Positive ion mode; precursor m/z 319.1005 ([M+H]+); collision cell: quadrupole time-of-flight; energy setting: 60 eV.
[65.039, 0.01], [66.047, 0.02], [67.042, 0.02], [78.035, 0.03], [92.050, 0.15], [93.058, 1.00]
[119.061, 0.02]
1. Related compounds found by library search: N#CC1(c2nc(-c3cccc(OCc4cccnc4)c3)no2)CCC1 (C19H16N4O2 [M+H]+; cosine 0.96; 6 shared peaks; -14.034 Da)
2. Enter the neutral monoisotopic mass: 318.0928
3. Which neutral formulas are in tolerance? C15H12F2N4O2 (+1.2 ppm), C10H15F5N4S (-1.7 ppm), C19H20Cl2 (-3.1 ppm), C10H12F6N4O (+5.3 ppm); 69 CHNOPSFCl formulas within 10 ppm
4. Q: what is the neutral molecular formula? C15H12F2N4O2
5. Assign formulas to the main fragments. 92.050 C6H6N+
6. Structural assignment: FC(F)COc1ncccc1-c1noc(-c2ccnc(C)c2)n1
7. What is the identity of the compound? 4-{3-[2-(2,2-difluoroethoxy)pyridin-3-yl]-1,2,4-oxadiazol-5-yl}-2-methylpyridine
